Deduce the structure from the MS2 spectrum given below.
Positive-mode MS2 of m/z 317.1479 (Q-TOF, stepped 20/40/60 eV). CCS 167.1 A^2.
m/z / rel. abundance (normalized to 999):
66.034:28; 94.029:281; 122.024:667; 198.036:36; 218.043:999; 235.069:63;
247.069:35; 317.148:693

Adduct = [M+H]+
Formula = C15H19F3N2O2
Smiles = FC(F)(F)C(C)Oc1ncccc1C(=O)NCC1(CC)CC1
